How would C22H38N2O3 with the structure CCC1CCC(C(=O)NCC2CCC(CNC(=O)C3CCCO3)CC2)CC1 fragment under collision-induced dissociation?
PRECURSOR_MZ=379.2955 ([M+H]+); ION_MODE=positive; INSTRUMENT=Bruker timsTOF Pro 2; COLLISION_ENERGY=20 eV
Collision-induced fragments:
INTENSE (> 30 %):
241.192 [C13H25N2O2+]; 379.296 [C22H39N2O3+]
MODERATE (5–30 %):
111.117 [C8H15+]; 224.165 [C13H22NO2+]
FAINT (≤ 5 %):
291.243 [C18H31N2O+]; 281.258 [C17H33N2O+]
CCS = 200.1
